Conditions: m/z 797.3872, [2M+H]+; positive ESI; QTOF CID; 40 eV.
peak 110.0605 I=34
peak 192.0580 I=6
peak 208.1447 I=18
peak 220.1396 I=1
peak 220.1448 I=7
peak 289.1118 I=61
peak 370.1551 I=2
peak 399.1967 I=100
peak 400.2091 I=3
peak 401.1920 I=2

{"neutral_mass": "398.1889", "formula": "C20H26N6OS", "precursor_ion": "C40H53N12O2S2+", "smiles": "CCc1cc2c(NCC3CC(=O)N(C)C3c3c(C)nn(C)c3C)ncnc2s1"}
